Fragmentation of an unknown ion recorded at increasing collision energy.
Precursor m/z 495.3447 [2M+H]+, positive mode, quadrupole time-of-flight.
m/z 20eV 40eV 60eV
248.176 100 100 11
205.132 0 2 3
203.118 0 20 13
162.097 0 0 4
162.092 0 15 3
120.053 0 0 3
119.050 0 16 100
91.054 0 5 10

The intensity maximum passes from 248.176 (C14H22N3O+) at low energy to 119.050 (C8H7O+) at high energy.
Question: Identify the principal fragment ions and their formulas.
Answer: 248.176 C14H22N3O+; 203.118 C12H15N2O+; 162.092 C10H12NO+; 119.050 C8H7O+
Question: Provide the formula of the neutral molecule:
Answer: C14H21N3O
Question: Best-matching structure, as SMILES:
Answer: C(=O)(c1cccc(CN(C)C)c1)N1CCC(N)C1
Question: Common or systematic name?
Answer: (3R)-1-{3-[(dimethylamino)methyl]benzoyl}pyrrolidin-3-amine
